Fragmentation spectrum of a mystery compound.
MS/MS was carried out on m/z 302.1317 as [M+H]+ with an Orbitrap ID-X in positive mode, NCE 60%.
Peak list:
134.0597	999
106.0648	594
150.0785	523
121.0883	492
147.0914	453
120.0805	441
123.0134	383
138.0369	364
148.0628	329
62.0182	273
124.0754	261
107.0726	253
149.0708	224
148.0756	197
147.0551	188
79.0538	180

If [M+H]+ is correct, the neutral compound is 302.1317 - 1.0073 = 301.1244 Da.
Even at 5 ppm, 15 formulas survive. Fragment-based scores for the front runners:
C16H19N3OS -1.5 ppm, 100%
C13H17F2N3O3 +2.1 ppm, 83%
C8H21ClFN7S -2.5 ppm, 70%
Highest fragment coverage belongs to C16H19N3OS, which deviates by -1.5 ppm and has RDBE 9.
Annotated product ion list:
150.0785 C8H10N2O+, loss of C8H10NS
147.0914 C9H11N2+, loss of C7H9NOS
134.0597 C8H8NO+, loss of C8H12N2S
123.0134 C6H5NS+, loss of C10H15N2O
121.0883 C8H11N+, loss of C8H9N2OS
120.0805 C8H10N+, loss of C8H10N2OS
106.0648 C7H8N+, loss of C9H12N2OS
Fragment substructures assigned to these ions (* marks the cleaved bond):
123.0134 *Cc1ccc(C=N*)s1
121.0883 *c1cccc(N(C)C)c1
120.0805 *c1cccc(N(C)C)c1
Record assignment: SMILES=CCc1ccc(C=NNC(=O)c2cccc(N(C)C)c2)s1; formula=C16H19N3OS
